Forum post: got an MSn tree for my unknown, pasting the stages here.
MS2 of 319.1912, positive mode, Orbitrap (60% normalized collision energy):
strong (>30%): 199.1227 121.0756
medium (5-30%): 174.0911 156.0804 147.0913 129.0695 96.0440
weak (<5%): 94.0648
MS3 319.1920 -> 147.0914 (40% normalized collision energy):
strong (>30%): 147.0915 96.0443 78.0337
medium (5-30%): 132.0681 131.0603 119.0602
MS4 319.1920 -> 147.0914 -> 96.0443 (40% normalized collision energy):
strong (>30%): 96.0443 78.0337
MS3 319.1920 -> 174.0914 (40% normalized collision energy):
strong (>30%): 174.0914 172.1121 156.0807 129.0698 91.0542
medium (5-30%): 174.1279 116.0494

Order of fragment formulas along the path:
C20H23N4+ -(C11H12N2)-> C9H11N2+
Ion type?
[M+H]+
Provide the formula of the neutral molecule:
C20H22N4
Candidate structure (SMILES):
Cc1ccc2cc(C)c(N3CCN(c4ccccn4)CC3)nc2c1
